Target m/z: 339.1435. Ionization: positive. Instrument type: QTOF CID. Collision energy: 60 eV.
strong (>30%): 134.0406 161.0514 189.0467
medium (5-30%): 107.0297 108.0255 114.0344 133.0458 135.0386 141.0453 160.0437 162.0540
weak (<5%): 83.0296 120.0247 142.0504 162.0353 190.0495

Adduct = [M+H]+
Formula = C16H17F3N4O
Rdbe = 9
Smiles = O=C(c1ccc(-n2cccn2)c(F)c1)N1CCN(CC(F)F)CC1
